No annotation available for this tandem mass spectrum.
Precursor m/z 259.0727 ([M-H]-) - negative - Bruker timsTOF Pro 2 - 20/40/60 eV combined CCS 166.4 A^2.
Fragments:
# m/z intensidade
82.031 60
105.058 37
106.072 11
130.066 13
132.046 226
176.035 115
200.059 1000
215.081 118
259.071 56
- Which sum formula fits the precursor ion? C13H11N2O4-
- Losses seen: CO2 (carbon dioxide) to 215.081
- Chemical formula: C13H12N2O4
- Hydrogen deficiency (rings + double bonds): 9
- What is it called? 2-methyl-5-(3-methyl-1,2-oxazole-5-amido)benzoic acid
- What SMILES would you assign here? C(=O)(Nc1ccc(C)c(C(=O)O)c1)c1cc(C)no1
